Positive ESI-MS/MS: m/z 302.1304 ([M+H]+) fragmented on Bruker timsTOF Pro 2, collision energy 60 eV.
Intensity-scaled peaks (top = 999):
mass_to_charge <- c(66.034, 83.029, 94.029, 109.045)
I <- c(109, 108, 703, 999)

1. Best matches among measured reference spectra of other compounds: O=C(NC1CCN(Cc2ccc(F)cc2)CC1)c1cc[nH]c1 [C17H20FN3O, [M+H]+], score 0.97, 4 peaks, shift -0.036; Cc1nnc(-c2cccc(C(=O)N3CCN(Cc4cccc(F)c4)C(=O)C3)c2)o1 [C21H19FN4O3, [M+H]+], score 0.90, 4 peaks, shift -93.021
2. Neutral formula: C16H16FN3O2
3. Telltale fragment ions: 109.045 = fluorobenzyl
4. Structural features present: amide; lactam; benzene ring; aryl fluoride
5. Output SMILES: O=C(NC1CCN(Cc2ccc(F)cc2)C1=O)c1ccc[nH]1
6. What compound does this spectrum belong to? N-{1-[(4-fluorophenyl)methyl]-2-oxopyrrolidin-3-yl}-1H-pyrrole-2-carboxamide
